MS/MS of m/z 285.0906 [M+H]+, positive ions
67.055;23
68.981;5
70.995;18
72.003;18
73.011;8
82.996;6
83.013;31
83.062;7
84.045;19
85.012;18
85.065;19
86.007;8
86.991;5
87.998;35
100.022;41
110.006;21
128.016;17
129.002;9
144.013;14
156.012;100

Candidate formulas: C12H16N2O4S (+0.9 ppm), C9H14F2N2O6 (+4.7 ppm), C10H21O5PS (-5.0 ppm); 44 CHNOPSFCl formulas within 10 ppm
Formula: C12H16N2O4S
What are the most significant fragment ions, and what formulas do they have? 156.012 C6H6NO2S+, 110.006 C5H4NS+, 100.022 C4H6NS+, 83.013 C4H3O2+, 67.055 C5H7+
double_bond_equivalents: 6
Name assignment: 4-methyl-2-{[(oxan-3-yl)formamido]methyl}-1,3-thiazole-5-carboxylic acid
Putative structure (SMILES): Cc1nc(CNC(=O)C2CCCOC2)sc1C(=O)O
Instrument: Bruker timsTOF Pro 2
Which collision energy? 60 eV
Collision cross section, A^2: 165.1
